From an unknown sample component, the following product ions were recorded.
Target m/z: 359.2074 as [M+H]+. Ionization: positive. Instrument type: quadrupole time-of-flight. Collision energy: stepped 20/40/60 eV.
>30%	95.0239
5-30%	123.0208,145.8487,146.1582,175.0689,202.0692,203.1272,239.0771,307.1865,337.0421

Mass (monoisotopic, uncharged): 358.2005. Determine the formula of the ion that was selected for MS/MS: C19H27N4O3+. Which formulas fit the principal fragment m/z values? 95.0239 C4H3N2O+. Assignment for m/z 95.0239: C4H3N2O+. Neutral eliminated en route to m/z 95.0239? C15H24N2O2. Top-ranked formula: C19H26N4O3. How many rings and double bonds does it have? 9. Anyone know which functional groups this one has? amide; methoxy; pyridine; pyrrolidine; pyrazole. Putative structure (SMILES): COC1CC(COc2cccnc2)N(C(=O)c2cnn(CC(C)C)c2)C1.
